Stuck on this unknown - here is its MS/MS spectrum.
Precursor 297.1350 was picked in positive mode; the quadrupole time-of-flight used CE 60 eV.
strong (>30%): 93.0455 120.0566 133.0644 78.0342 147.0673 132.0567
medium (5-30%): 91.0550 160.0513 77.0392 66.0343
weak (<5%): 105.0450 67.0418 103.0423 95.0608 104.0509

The [M+H]+ assignment implies a neutral mass of 297.1350 - 1.0073 = 296.1277 Da.
Of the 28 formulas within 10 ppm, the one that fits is C16H16N4O2 (+1.3 ppm, RDBE 11).
Annotated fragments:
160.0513 C8H6N3O+, loss of C8H11NO
147.0673 C7H7N4+, loss of C9H10O2
133.0644 C9H9O+, loss of C7H8N4O
132.0567 C7H6N3+, loss of C9H11NO2
120.0566 C6H6N3+, loss of C10H11NO2
91.0550 C7H7+, loss of C9H10N4O2
77.0392 C6H5+, loss of C10H12N4O2; phenyl
Match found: C16H16N4O2 / Cc1cccc(OCC(=O)NCc2nnc3ccccn23)c1
Isomers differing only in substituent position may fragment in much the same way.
